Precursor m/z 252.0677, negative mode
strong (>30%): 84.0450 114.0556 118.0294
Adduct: [M-H]-
Candidate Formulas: C12H12FNO4 (-0.2 ppm), C10H14F3NOS (+0.6 ppm), C6H16N5O2PS (-5.0 ppm); 11 CHNOPSFCl formulas within 5 ppm
Formula: C12H12FNO4
Name: 4-fluoro-3-[(2S)-oxolane-2-amido]benzoic acid
Smiles: O=C(O)c1ccc(F)c(NC(=O)C2CCCO2)c1
Instrument: Orbitrap ID-X
Collision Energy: NCE 60
